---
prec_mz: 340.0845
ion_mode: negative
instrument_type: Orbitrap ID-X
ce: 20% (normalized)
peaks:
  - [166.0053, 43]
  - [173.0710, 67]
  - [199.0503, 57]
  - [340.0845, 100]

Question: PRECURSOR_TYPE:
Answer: [M-H]-
Question: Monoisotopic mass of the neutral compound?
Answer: 341.0931
Question: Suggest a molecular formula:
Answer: C18H16ClN3O2
Question: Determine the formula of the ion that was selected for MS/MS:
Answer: C18H15ClN3O2-
Question: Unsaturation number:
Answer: 12
Question: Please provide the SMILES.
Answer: O=C(NCc1ccc(Cl)cc1)NCc1ccc(-c2ccoc2)nc1
